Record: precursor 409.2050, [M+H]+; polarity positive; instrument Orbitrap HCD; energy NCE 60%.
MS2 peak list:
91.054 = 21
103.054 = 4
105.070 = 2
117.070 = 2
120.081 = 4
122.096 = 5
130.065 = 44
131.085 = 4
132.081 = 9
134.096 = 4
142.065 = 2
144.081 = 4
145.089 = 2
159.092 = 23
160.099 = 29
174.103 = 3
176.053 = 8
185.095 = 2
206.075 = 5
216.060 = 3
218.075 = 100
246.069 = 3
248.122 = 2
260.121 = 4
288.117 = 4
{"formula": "C23H28N4OS", "smiles": "CCCn1c(CCc2ccccc2)nnc1SCC(=O)Nc1c(C)cccc1C"}
